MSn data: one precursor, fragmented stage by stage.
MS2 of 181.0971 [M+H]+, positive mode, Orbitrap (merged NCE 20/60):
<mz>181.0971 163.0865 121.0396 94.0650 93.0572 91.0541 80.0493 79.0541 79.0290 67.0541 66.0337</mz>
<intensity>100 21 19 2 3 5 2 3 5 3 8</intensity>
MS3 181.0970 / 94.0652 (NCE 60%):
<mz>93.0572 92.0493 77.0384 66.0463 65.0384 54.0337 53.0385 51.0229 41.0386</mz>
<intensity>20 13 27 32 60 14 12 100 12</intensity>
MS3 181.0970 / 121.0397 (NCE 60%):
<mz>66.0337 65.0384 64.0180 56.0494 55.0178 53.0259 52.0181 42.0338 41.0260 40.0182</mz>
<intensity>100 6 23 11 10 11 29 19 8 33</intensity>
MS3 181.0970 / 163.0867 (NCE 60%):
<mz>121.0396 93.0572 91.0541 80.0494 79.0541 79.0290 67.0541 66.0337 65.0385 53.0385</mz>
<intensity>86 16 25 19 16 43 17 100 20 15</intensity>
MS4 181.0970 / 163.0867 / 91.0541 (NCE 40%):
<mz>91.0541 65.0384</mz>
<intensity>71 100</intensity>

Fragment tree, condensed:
C9H13N2O2+, minus C3H8O gives C6H5N2O+
C9H13N2O2+, minus H2O gives C9H11N2O+
Q: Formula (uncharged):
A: C9H12N2O2
Q: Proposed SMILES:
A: OC(=O)c1n[nH]c2c1CC(C)CC2
